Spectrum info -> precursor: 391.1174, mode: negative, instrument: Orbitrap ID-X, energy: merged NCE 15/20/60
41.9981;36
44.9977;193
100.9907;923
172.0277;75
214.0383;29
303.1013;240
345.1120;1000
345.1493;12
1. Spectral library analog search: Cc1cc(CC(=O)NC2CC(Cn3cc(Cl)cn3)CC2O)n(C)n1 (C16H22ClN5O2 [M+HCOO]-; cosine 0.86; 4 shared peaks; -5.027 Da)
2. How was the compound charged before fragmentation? [M+HCOO]-
3. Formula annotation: C17H19ClN4O2
4. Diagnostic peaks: 41.9981 = cyanate
5. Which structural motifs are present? amide; benzene ring; pyrazole; aryl chloride
6. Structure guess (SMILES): c1nn(CCC(=O)NC2CCN(C(C)=O)c3ccccc32)cc1Cl
